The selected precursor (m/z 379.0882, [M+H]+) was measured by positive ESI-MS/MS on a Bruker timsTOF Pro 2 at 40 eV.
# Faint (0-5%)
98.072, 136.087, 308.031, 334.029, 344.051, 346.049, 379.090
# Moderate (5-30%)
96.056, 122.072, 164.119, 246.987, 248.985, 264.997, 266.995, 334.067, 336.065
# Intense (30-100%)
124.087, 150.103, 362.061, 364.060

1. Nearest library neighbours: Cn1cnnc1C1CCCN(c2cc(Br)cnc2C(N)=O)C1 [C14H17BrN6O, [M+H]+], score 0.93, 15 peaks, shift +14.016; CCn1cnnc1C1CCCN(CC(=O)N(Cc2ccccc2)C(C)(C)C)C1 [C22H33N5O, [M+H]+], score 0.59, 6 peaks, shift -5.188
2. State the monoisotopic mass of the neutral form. 378.0804
3. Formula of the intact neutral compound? C15H19BrN6O
4. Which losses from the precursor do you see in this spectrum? H3N (ammonia) to 362.061, CH3NO (formamide (or NH3 + CO)) to 334.067
5. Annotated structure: CCn1cnnc1C1CCCN(c2cc(Br)cnc2C(N)=O)C1
